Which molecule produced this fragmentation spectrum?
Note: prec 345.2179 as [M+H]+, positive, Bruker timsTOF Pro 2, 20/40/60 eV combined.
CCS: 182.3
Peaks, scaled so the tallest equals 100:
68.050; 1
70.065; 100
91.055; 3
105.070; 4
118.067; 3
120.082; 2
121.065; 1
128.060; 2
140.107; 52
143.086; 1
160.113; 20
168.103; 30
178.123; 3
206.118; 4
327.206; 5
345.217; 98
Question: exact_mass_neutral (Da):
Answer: 344.2100
Question: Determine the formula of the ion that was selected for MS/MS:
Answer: C20H29N2O3+
Question: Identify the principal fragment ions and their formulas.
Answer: 327.206 C20H27N2O2+; 168.103 C9H14NO2+; 160.113 C11H14N+; 140.107 C8H14NO+; 70.065 C4H8N+
Question: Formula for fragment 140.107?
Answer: C8H14NO+
Question: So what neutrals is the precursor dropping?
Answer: H2O (water) to 327.206
Question: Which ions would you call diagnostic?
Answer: 91.055 = benzyl/tropylium; 70.065 = pyrrolinium (proline/pyrrolidine immonium)
Question: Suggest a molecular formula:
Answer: C20H28N2O3
Question: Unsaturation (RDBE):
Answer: 8
Question: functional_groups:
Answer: amide, benzene ring, morpholine, pyrrolidine
Question: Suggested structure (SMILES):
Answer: CCCC(=O)N1CCCC1C(=O)N1CC(C)OC(c2ccccc2)C1
Question: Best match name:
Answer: 1-[2-(2-methyl-6-phenylmorpholine-4-carbonyl)pyrrolidin-1-yl]butan-1-one
